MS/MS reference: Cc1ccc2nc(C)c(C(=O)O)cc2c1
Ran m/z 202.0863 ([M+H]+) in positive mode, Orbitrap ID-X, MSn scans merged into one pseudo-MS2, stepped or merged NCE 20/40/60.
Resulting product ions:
abundant [>30%]: 141.0572 [C10H7N+],202.0862 [C12H12NO2+]
less abundant [5-30%]: 62.0150,63.0228,88.0307,89.0385,102.0463,113.0385,114.0463,115.0542,128.0619,129.0697,140.0494 [C10H6N+],142.0651 [C10H8N+],143.0729 [C10H9N+],156.0806 [C11H10N+],157.0885 [C11H11N+],158.0963 [C11H12N+]
low abundance [<5%]: 87.0228,91.0541
